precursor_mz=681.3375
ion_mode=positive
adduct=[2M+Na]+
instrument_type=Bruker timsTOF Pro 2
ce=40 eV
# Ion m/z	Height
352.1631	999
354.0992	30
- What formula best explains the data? C18H23N3O3
